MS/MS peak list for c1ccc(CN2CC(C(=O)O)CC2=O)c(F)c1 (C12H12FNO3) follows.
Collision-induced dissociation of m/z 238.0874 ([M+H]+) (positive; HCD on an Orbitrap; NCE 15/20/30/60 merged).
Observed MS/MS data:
83.0292 7 / 109.0447 100 / 142.0495 29 /
238.0874 31
